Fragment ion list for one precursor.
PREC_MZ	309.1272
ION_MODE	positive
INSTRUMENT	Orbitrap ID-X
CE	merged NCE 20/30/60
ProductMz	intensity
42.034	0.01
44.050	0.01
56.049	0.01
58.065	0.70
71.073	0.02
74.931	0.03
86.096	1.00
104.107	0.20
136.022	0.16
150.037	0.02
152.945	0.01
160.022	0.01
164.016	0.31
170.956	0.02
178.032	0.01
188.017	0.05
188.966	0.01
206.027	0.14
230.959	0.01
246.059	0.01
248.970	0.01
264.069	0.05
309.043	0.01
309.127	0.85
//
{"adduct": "[M+H]+", "formula": "C15H20N2O3S", "smiles": "CN(C)CCCOC(=O)CC1Sc2ccccc2NC1=O", "name": "3-(dimethylamino)propyl (3-oxo-3,4-dihydro-2H-1,4-benzothiazin-2-yl)acetate"}
